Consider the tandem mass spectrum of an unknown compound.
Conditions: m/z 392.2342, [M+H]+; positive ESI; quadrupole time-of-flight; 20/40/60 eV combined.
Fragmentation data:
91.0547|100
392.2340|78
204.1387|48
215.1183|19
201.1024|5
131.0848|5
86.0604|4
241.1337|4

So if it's [M+H]+, the molecule itself is 392.2342 - 1.0073 = 391.2269 Da.
Searched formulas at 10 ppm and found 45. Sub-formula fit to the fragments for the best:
C21H30FN3O3 -0.5 ppm, 97%
C24H29N3O2 +2.4 ppm, 97%
C21H33N3O2S -6.2 ppm, 97%
C17H26FN9O +6.4 ppm, 97%
C24H29N3O2 or C21H30FN3O3? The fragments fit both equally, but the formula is C24H29N3O2 (+2.4 ppm, RDBE 12).
Annotated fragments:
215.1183 C13H15N2O+, loss of C11H15NO
204.1387 C13H18NO+, loss of C11H12N2O
201.1024 C12H13N2O+, loss of C12H17NO
131.0848 C10H11+, loss of C14H19N3O2
91.0547 C7H7+, loss of C17H23N3O2; benzyl/tropylium
Observed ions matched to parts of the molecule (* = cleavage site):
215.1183 *C(C)Nc1ccc(C)c(-c2nc(C)co2)c1
204.1387 *C(C)C1CN(Cc2ccccc2)CCO1
91.0547 *Cc1ccccc1
Compound: N-[1-(4-benzylmorpholin-2-yl)ethyl]-4-methyl-3-(4-methyl-1,3-oxazol-2-yl)aniline. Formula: C24H29N3O2. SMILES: Cc1coc(-c2cc(NC(C)C3CN(Cc4ccccc4)CCO3)ccc2C)n1.
